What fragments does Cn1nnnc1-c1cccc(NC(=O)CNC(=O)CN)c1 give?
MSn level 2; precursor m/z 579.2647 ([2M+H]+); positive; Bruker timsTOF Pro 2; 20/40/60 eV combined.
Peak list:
-----
(290.136, 100) <C12H16N7O2+>
(176.093, 63) <C8H10N5+>
(133.077, 14) <C8H9N2+>
(87.055, 6) <C3H7N2O+>
(148.088, 4)
(115.053, 4)
(107.058, 4)
(177.090, 2)
(148.084, 2)
-----
CCS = 223.7
